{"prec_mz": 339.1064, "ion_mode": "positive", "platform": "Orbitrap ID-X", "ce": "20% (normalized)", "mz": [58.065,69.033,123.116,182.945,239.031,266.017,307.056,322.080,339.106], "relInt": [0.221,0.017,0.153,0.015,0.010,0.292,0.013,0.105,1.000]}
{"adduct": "[M+H]+", "formula": "C16H23BrN2O", "precursor_ion": "C16H24BrN2O+", "smiles": "CC1(C)CC(NC(=O)c2cccc(Br)c2)CC(C)(C)N1"}
